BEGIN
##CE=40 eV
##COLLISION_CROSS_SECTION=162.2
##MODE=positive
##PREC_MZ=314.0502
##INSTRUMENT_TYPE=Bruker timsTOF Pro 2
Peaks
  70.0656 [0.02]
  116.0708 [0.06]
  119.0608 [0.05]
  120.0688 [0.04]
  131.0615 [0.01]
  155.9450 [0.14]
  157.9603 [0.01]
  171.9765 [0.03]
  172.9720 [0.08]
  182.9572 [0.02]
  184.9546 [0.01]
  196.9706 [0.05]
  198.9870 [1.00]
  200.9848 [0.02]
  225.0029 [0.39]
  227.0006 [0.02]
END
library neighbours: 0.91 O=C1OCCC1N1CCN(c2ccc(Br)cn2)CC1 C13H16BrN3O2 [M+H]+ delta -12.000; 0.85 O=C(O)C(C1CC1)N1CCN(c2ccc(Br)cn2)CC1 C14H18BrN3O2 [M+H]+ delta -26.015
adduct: [M+H]+
formula: C12H16BrN3O2
smiles: C1CN(C(C)C(=O)O)CCN1c1ccc(Br)cn1
